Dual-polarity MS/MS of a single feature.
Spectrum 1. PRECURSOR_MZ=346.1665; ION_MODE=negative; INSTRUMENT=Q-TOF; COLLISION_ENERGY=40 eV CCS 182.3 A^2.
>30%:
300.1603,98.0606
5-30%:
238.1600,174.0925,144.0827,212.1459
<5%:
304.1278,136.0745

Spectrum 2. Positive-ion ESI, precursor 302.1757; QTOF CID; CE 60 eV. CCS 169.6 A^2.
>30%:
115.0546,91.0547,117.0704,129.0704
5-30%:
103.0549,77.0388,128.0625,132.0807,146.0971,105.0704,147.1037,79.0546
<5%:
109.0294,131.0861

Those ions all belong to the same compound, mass 301.1683 from 346.1665 as [M+HCOO]-, 301.1684 from 302.1757 as [M+H]+.
{"formula": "C18H23NO3", "fragments": "from the [M+H]+ precursor, 129.0704 C10H9+, 128.0625 C10H8+, 117.0704 C9H9+, 103.0549 C8H7+, 77.0388 C6H5+", "smiles": "N(C(=O)CC1COC(=O)C1)C1(C(C)(C)c2ccccc2)CC1"}
